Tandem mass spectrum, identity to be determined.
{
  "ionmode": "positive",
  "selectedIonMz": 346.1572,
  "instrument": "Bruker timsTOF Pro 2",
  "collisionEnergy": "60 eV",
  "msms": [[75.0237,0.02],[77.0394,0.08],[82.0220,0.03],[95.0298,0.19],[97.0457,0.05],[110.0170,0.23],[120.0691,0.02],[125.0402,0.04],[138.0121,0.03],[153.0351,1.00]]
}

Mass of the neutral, [M+H]+ basis: 346.1572 - 1.0073 = 345.1499 Da
Of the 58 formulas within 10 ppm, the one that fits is C18H20FN3O3 (+3.1 ppm, RDBE 10).
Here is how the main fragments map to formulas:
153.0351 C8H6FO2+, loss of C10H15N3O
125.0402 C7H6FO+, loss of C11H15N3O2
97.0457 C6H6F+, loss of C12H15N3O3
95.0298 C6H4F+, loss of C12H17N3O3
Portions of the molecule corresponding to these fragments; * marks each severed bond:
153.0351 *C(=O)c1ccc(OC)cc1F
125.0402 *c1ccc(OC)cc1F
97.0457 *c1ccc(*)c(F)c1
95.0298 *c1ccc(*)c(F)c1
Top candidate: 2-fluoro-4-methoxy-N-{[6-(morpholin-4-yl)pyridin-2-yl]methyl}benzamide, C18H20FN3O3, SMILES COc1ccc(C(=O)NCc2cccc(N3CCOCC3)n2)c(F)c1
